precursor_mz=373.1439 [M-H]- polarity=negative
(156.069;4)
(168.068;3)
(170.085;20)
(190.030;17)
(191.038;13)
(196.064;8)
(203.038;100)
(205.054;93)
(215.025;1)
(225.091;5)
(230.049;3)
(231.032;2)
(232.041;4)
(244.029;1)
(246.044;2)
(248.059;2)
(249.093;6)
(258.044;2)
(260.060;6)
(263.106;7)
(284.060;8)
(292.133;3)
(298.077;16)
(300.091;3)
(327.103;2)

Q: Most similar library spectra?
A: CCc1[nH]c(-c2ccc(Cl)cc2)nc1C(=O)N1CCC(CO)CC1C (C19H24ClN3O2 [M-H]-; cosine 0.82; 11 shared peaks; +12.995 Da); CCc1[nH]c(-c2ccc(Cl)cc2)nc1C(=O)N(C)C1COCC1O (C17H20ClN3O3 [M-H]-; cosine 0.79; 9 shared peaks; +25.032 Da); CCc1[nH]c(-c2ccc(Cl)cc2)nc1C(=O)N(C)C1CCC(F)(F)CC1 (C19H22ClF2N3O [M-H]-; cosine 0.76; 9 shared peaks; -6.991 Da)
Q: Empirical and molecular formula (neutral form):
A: C19H23ClN4O2
Q: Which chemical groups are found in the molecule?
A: amide, tertiary amine, benzene ring, morpholine, pyrrolidine, imidazole, aryl chloride
Q: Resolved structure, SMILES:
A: CCc1[nH]c(-c2ccc(Cl)cc2)nc1C(=O)N1CC2OCCN(C)C2C1
Q: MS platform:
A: Bruker timsTOF Pro 2
Q: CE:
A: 60 eV
Q: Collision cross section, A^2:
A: 196.2
